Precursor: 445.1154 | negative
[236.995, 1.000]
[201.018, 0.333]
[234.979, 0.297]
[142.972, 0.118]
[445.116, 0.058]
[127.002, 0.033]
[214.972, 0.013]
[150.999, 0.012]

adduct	[M-H]-
neutral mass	446.1231
formula	C23H24ClFN2O2S
smiles	O=C(NC1CCC(N2CCCC2=O)CC1)c1c(F)cccc1Sc1ccc(Cl)cc1
instrument	Bruker timsTOF Pro 2
collision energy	stepped 20/40/60 eV
ccs	215.2
